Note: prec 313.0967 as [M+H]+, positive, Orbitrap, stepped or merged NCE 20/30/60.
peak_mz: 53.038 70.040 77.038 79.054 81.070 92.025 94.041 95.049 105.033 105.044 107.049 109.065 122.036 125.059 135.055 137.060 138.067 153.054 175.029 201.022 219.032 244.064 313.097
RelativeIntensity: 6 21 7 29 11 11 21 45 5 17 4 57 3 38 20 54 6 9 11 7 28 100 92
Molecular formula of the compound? C12H16N4O4S. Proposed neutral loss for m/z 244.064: C2H3N3. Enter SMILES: n1cncn1CCNS(=O)(=O)c1ccc(OC)c(OC)c1.
